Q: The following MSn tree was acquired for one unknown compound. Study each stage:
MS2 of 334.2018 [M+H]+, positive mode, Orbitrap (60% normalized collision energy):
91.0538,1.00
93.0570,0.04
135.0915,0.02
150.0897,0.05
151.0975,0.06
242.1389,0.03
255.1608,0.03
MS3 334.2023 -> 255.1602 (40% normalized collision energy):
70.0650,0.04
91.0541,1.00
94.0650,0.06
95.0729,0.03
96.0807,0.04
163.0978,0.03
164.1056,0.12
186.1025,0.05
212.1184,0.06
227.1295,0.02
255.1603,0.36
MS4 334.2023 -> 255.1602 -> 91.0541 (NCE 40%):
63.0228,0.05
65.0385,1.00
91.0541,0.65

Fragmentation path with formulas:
C20H24N5+ -(C5H5N)-> C15H19N4+ -(C8H12N4)-> C7H7+
Neutral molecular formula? C20H23N5. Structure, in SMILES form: C1(c2nncn2Cc2ccccc2)CCCN(Cc2ccccn2)C1.
